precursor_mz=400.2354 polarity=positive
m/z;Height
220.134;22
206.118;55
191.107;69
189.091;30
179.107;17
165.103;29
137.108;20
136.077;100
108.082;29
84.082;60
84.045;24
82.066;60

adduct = [M+H]+
formula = C21H29N5O3
fragments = 206.118 C12H16NO2+, 191.107 C12H15O2+, 189.091 C12H13O2+, 84.082 C5H10N+, 82.066 C5H8N+
smiles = COc1cc(OC)cc(C2CCN(C(=O)c3nnn(C4CCNCC4)c3C)C2)c1
instrument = Bruker timsTOF Pro 2
collision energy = 40 eV
ccs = 198.6
